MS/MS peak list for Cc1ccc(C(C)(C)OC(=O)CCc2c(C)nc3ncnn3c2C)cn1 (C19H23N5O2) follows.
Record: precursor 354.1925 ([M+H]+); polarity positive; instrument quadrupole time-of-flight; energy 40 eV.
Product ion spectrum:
strong (>30%): 221.1041 [C10H13N4O2+]
medium (5-30%): 134.0973 [C9H12N+] 162.0906 [C10H12NO+]
weak (<5%): 161.0829 [C8H9N4+] 203.0933 [C10H11N4O+]
Ion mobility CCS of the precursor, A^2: 172.3
